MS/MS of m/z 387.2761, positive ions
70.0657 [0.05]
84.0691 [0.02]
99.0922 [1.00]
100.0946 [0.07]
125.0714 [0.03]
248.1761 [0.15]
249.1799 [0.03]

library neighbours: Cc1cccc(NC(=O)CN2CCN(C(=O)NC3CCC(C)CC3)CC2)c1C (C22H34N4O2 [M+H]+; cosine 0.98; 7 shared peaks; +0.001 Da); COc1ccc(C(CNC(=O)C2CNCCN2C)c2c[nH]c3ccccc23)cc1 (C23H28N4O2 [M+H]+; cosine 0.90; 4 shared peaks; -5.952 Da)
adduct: [M+H]+
candidate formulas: C15H34N10S (-0.1 ppm), C22H34N4O2 (+1.7 ppm), C19H38ClF3N2 (+3.3 ppm), C20H33F3N4 (+8.0 ppm); 26 CHNOPSFCl formulas within 10 ppm
formula: C22H34N4O2
name: 4-{[(2-ethylphenyl)carbamoyl]methyl}-N-(4-methylcyclohexyl)piperazine-1-carboxamide
smiles: CCc1ccccc1NC(=O)CN1CCN(C(=O)NC2CCC(C)CC2)CC1
instrument: Bruker timsTOF Pro 2
collision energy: 40 eV
ccs: 209.6
